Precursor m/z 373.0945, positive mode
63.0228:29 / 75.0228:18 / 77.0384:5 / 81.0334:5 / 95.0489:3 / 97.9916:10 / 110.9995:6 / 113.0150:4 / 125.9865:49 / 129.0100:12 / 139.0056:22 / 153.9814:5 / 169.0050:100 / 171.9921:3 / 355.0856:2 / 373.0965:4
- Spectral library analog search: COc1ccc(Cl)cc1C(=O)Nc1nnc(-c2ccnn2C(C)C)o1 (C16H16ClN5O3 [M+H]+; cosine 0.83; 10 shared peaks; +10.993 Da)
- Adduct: [M+H]+
- Computed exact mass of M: 372.0877
- Assigned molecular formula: C19H17ClN2O4
- SMILES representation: COc1cccc(-c2cc(CNC(=O)c3cc(Cl)ccc3OC)no2)c1
- MS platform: Orbitrap ID-X, MSn scans merged into one pseudo-MS2
- Collision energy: merged NCE 20/30/40/60
